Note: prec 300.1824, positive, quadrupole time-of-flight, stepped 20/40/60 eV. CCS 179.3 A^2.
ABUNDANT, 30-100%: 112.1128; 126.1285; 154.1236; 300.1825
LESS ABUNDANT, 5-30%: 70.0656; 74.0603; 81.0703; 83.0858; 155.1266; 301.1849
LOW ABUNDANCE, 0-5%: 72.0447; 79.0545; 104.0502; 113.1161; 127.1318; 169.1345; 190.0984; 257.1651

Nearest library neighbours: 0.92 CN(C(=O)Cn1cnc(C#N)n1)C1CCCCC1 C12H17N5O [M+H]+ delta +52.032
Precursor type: [M+H]+
Which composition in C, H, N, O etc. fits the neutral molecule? C16H21N5O
Give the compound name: N-cyclohexyl-N-methyl-2-(5-phenyl-2H-1,2,3,4-tetrazol-2-yl)acetamide
Q: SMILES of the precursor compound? c1cccc(-c2nnn(CC(=O)N(C)C3CCCCC3)n2)c1
